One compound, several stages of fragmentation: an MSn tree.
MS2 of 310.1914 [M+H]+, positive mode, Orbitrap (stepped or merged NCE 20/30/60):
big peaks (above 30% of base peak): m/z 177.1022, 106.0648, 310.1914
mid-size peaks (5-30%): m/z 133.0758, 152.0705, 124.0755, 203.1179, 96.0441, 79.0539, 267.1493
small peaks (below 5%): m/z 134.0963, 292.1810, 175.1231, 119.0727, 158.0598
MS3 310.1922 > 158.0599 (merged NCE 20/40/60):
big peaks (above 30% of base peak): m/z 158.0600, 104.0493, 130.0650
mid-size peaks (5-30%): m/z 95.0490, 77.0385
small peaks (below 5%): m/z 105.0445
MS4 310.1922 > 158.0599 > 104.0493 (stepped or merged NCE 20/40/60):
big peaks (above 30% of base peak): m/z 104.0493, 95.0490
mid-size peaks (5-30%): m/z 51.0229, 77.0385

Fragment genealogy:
C19H24N3O+ -(C9H16N2)-> C10H8NO+ -(C3H2O)-> C7H6N+
{"formula": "C19H23N3O", "smiles": "CCc1cccnc1C(=O)N1CCN(c2cccc(C)c2)CC1"}
